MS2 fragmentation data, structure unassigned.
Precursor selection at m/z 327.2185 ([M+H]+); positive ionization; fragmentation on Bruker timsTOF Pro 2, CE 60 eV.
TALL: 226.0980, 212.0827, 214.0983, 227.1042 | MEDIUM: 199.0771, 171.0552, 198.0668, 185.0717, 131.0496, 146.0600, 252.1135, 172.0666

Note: [M+H]+ assumed; M = 327.2185 - 1.0073 = 326.2112 Da.
Of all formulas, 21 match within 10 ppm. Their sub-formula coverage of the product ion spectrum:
C11H28ClFN8 +0.8 ppm, 70%
C19H26N4O +1.7 ppm, 83%
C14H26F4N4 +5.7 ppm, 76%
C12H23FN10 +6.5 ppm, 76%
C19H26N4O (+1.7 ppm, RDBE 9) gives the best fit to the product ions.
Fragment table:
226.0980 C13H12N3O+, loss of C6H15N
214.0983 C12H12N3O+, loss of C7H15N
212.0827 C12H10N3O+, loss of C7H17N
198.0668 C11H8N3O+, loss of C8H19N
171.0552 C10H7N2O+, loss of C9H20N2
It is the C19H26N4O compound drawn as c1cc(N2CCCN(C(C)C)CC2)nnc1-c1ccccc1OC.
